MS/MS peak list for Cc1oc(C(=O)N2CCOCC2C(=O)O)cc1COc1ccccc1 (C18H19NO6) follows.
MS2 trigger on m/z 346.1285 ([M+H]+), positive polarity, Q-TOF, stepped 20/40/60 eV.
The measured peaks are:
mz,intensity
65.0388,27
66.0464,22
86.0601,98
94.0414,539
121.0288,114
122.0365,258
128.0625,36
206.0817,27
215.0710,999
252.0873,73
300.1234,125
346.1284,83
CCS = 182.7
